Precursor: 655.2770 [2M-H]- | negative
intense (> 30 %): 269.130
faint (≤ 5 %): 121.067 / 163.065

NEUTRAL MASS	328.1423
FORMULA	C18H20N2O4
SMILES	Cc1cc(C(=O)NC(C)c2cccnc2)cc(C)c1OCC(=O)O
NAME	2-(2,6-dimethyl-4-{[1-(pyridin-3-yl)ethyl]carbamoyl}phenoxy)acetic acid
INSTRUMENT	Bruker timsTOF Pro 2
COLLISION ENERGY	60 eV
CCS	244.7
